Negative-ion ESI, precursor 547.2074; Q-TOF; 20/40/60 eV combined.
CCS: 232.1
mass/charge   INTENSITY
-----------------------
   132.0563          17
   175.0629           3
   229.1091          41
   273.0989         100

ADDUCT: [2M-H]-
FORMULA: C13H14N4O3
SMILES: Cc1[nH]nc2ncc(C(=O)N3CCC(C(=O)O)C3)cc12
NAME: 1-{3-methyl-2H-pyrazolo[3,4-b]pyridine-5-carbonyl}pyrrolidine-3-carboxylic acid
